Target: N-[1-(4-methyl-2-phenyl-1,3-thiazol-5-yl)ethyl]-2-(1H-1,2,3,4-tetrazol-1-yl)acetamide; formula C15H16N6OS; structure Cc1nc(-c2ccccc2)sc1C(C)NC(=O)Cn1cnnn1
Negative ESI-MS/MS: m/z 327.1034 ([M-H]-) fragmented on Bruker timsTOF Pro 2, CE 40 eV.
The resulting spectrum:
> 30 %	70.9960 / 98.0361 / 124.0515 / 135.0273
5–30 %	80.0250 / 82.0174 / 136.0223 / 142.0327 / 174.0376 [C10H8NS-] / 176.0536 [C10H10NS-] / 183.0917
≤ 5 %	140.0172
